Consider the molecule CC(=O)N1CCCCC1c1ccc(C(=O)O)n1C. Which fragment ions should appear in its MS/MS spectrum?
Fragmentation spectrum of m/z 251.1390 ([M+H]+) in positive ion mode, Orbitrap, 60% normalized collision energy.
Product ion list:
84.0805:100.0
94.0649:12.7
56.0493:10.6
70.0648:8.6
148.1118:4.7
132.0805:4.2
107.0727:4.1
67.0539:3.5
43.0177:3.3
120.0806:3.3
81.0696:3.2
91.0539:2.9
117.0696:2.5
146.0963:2.4
84.0442:2.3
